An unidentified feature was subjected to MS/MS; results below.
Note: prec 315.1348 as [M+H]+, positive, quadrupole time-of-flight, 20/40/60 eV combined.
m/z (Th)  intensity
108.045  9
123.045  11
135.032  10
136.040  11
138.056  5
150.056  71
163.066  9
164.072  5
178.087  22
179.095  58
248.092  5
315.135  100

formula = C17H18N2O4
smiles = COc1ccc2c(c1)N(C(=O)c1cc(C3CC3)no1)CC(C)O2
